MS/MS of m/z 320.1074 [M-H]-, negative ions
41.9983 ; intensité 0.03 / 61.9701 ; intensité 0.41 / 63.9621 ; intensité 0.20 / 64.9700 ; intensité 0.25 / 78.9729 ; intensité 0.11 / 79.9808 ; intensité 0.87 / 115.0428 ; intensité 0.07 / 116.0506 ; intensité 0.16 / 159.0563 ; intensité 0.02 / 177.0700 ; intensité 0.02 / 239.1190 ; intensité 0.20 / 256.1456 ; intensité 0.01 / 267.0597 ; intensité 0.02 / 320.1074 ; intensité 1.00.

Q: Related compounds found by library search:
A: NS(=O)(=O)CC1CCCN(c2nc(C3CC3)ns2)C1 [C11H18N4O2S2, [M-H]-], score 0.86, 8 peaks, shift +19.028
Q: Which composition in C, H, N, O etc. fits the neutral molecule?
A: C15H19N3O3S
Q: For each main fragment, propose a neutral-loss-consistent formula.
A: 239.1190 C15H15N2O-; 116.0506 C8H6N-; 115.0428 C8H5N-; 79.9808 H2NO2S-; 78.9729 HNO2S-; 64.9700 HO2S-; 63.9621 O2S-; 61.9701 NOS-
Q: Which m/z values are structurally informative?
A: 41.9983 = cyanate
Q: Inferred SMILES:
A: NS(=O)(=O)CC1CCCN(C(=O)c2cc3ccccc3[nH]2)C1
Q: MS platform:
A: Orbitrap ID-X, MSn scans merged into one pseudo-MS2
Q: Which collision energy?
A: merged NCE 20/30/40/60
